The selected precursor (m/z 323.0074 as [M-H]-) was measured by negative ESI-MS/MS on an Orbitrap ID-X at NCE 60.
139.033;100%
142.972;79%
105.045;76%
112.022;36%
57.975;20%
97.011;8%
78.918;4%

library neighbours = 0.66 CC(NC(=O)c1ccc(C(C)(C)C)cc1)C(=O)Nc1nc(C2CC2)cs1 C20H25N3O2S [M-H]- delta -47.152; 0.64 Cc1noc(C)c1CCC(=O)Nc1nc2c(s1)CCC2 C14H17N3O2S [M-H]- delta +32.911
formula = C14H13ClN2OS2
groups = amide, thioether, benzene ring, thiazole, aryl chloride
smiles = O=C(CSc1ccc(Cl)cc1)Nc1nc2c(s1)CCC2
